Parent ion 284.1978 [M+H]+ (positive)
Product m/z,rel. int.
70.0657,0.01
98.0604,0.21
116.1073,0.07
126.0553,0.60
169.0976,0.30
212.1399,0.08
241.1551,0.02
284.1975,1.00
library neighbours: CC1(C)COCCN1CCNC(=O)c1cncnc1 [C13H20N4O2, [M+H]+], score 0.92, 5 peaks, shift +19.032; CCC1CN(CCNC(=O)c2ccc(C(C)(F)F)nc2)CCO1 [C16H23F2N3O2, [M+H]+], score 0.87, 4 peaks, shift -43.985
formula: C14H25N3O3
precursor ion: C14H26N3O3+
smiles: CN1CC(C(=O)NCCN2CCOCC2(C)C)CC1=O
instrument: Bruker timsTOF Pro 2
collision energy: 20/40/60 eV combined
ccs: 166.3
